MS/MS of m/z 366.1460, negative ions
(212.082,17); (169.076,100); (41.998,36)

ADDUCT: [M+HCOO]-
NEUTRAL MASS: 321.1477
FORMULA: C19H19N3O2
FRAGMENTS: 212.082 C12H10N3O-, 169.076 C11H9N2-, 41.998 CNO-
SMILES: CC(NC(=O)OCc1ccccc1)c1ncc(-c2ccccc2)[nH]1
INSTRUMENT: Orbitrap ID-X
COLLISION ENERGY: merged NCE 15/20/60
